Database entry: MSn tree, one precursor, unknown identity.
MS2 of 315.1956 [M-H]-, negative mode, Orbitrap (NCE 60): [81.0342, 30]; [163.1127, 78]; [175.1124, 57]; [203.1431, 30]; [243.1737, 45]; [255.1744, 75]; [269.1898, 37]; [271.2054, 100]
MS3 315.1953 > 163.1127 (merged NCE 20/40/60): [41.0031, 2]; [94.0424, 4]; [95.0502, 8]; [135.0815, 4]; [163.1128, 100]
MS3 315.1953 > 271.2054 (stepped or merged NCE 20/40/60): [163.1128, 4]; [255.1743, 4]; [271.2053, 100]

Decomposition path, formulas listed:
C20H27O3- -(C9H12O2)-> C11H15O-
C20H27O3- -(CO2)-> C19H27O-
Formula: C20H28O3
Class: Diterpenoids
Smiles: C=CC1(C)CC2CCC3C(C)(C(=O)O)CCCC3(C)C2=CC1=O
